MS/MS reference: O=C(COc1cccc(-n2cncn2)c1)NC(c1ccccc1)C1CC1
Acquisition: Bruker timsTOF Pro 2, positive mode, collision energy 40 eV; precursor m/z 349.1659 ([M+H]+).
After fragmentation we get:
# ABUNDANT
91.055,131.086
# LESS ABUNDANT
116.063,129.071,133.064,161.059,162.067,174.067,219.088,349.165
# LOW ABUNDANCE
103.055,115.055
Collision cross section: 178.0
